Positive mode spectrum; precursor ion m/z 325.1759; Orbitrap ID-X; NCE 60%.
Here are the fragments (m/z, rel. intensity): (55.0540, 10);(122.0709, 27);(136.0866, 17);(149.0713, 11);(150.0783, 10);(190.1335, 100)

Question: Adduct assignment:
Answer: [M+H]+
Question: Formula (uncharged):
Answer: C17H20N6O
Question: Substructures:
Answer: aniline nitrogen; piperidine; imidazole; pyrimidine
Question: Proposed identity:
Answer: 2-[4-({imidazo[1,2-b]pyridazin-6-yloxy}methyl)piperidin-1-yl]-5-methylpyrimidine
Question: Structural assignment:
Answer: Cc1cnc(N2CCC(COc3ccc4nccn4n3)CC2)nc1
